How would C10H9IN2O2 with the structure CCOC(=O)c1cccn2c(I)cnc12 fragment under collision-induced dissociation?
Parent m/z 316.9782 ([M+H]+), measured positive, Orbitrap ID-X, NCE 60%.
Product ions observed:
m/z:116.037; rel:1.00; ann:C7H4N2+
m/z:242.941; rel:0.91; ann:C7H4IN2+
m/z:288.947; rel:0.68; ann:C8H6IN2O2+
m/z:134.047; rel:0.31; ann:C7H6N2O+
m/z:260.952; rel:0.08; ann:C7H6IN2O+
m/z:215.931; rel:0.06
m/z:270.937; rel:0.04; ann:C8H4IN2O+
m/z:89.026; rel:0.04
